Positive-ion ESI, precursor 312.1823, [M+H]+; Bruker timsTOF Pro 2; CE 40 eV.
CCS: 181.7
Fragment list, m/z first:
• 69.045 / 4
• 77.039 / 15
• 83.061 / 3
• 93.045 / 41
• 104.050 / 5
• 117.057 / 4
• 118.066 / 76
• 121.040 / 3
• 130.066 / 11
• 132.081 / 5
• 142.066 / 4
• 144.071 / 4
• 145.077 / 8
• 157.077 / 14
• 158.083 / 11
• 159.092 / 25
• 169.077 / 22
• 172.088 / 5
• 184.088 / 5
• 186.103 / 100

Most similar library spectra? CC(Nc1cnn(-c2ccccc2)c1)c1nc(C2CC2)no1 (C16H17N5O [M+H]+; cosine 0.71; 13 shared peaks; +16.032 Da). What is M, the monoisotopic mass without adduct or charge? 311.1746. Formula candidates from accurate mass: C17H21N5O (+1.3 ppm), C12H21F4N5 (+5.5 ppm), C14H27F2NO2S (+6.3 ppm); 21 CHNOPSFCl formulas within 10 ppm. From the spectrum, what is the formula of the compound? C17H21N5O. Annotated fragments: 186.103 C11H12N3+; 169.077 C11H9N2+; 159.092 C10H11N2+; 158.083 C10H10N2+; 157.077 C10H9N2+; 145.077 C9H9N2+; 93.045 C5H5N2+; 77.039 C6H5+. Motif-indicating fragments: 77.039 = phenyl. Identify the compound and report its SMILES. CCCCc1noc(CNc2cnn(-c3ccccc3)c2C)n1. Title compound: N-[(3-butyl-1,2,4-oxadiazol-5-yl)methyl]-5-methyl-1-phenyl-1H-pyrazol-4-amine.
